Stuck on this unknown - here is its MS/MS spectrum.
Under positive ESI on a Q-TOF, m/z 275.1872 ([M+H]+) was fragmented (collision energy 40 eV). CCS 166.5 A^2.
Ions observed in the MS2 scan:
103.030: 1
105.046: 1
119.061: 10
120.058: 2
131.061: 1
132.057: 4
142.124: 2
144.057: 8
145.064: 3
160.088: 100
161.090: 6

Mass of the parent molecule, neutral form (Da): 274.1794
PRECURSOR_FORMULA: C15H23N4O+
Interpreted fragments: 160.088 C9H10N3+, 144.057 C8H6N3+, 132.057 C7H6N3+, 119.061 C7H7N2+
Looking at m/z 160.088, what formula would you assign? C9H10N3+
Provide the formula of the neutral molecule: C15H22N4O
Which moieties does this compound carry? tertiary amine; aniline nitrogen; nitrile; pyridine; morpholine
Molecular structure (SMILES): CN(CCN1CCOC(C)(C)C1)c1ccc(C#N)cn1
